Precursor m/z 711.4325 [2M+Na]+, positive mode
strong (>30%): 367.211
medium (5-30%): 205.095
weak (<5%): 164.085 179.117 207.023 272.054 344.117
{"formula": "C19H28N4O2", "smiles": "O=C(NCCNC(=O)C1CCCC1)NC1CCN(c2ccccc2)C1", "instrument": "Bruker timsTOF Pro 2", "collision_energy": "60 eV", "ccs": "265.9"}
